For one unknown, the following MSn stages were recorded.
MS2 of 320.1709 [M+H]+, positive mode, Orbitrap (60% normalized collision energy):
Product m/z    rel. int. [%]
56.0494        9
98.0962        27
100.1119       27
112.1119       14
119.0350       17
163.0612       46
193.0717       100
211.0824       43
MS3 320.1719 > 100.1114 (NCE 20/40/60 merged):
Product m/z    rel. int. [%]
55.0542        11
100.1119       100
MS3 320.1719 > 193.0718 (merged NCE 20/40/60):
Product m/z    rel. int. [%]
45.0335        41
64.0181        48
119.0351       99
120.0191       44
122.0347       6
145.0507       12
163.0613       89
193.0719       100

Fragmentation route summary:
C15H22N5O3+ -(C9H8N4O3)-> C6H14N+
C15H22N5O3+ -(C7H13NO)-> C8H9N4O2+
Question: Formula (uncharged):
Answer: C15H21N5O3
Question: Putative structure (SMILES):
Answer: CC1CCN(C(=O)Cn2cnc3c(cnn3CCO)c2=O)CC1
